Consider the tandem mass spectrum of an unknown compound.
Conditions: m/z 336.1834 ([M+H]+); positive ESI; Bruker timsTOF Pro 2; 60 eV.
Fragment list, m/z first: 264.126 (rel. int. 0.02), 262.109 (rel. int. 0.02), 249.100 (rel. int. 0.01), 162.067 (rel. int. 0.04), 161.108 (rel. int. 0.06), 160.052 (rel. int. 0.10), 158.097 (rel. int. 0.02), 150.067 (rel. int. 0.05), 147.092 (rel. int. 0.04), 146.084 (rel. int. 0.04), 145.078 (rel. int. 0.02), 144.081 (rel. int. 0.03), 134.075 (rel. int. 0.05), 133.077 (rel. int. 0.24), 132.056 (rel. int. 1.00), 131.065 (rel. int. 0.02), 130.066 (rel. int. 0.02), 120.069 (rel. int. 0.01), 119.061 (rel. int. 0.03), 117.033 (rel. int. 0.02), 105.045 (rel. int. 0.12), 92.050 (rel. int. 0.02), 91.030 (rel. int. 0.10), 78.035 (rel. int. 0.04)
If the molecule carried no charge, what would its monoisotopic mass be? 335.1746
Ion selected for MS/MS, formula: C19H22N5O+
m/z 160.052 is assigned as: C8H6N3O+
Interpret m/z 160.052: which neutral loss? C11H16N2
Neutral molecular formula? C19H21N5O
How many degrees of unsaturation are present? 12
Detected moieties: amide, aniline nitrogen, benzene ring, pyridine, imidazole
Deduced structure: CC1CCN(C)c2ccccc2N1C(=O)c1ccnc2c1ncn2C
